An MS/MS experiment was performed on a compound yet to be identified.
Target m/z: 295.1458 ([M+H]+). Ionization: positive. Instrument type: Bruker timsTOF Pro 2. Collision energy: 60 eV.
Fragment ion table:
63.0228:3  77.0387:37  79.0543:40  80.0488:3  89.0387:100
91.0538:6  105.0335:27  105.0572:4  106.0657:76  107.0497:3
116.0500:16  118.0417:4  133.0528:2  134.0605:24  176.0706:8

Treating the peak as [M+H]+ leaves a neutral of 295.1458 - 1.0073 = 294.1385 Da.
Formula: C15H19FN2O3, +1.9 ppm, RDBE 7 (one of 25 candidates at 10 ppm).
Diagnostic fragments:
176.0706 C10H10NO2+, loss of C5H10FNO
134.0605 C8H8NO+, loss of C7H12FNO2
116.0500 C8H6N+, loss of C7H14FNO3
106.0657 C7H8N+, loss of C8H12FNO3
105.0335 C7H5O+, loss of C8H15FN2O2; benzoyl
91.0538 C7H7+, loss of C8H13FN2O3; benzyl/tropylium
89.0387 C7H5+, loss of C8H15FN2O3
79.0543 C6H7+, loss of C9H13FN2O3
77.0387 C6H5+, loss of C9H15FN2O3; phenyl
These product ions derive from C(NC(C)=O)c1ccc(C(=O)N2CC(F)CC2CO)cc1, molecular formula C15H19FN2O3.
Heads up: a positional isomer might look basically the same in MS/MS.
